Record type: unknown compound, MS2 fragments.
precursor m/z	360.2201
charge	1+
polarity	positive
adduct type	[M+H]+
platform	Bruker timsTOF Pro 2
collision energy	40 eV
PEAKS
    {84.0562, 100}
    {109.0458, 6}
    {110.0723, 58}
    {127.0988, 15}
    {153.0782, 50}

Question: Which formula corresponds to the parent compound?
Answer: C19H26FN5O
Question: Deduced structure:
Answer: CC(NC(=O)NCC1(c2cccc(F)c2)CCCCC1)c1nncn1C
